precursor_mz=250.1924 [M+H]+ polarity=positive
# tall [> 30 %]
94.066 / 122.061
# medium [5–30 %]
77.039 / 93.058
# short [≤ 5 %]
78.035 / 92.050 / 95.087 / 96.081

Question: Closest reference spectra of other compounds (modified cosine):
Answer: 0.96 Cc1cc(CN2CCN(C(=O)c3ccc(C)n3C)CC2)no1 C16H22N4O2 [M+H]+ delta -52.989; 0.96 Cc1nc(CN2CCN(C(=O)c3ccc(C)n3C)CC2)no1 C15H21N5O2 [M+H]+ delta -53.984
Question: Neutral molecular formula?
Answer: C14H23N3O
Question: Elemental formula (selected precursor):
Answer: C14H24N3O+
Question: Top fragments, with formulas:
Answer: 122.061 C7H8NO+, 94.066 C6H8N+, 93.058 C6H7N+, 77.039 C6H5+
Question: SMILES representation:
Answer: C1CCN(C(=O)c2ccc(C)n2C)C(CN)C1C
Question: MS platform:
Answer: Bruker timsTOF Pro 2
Question: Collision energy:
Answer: 60 eV
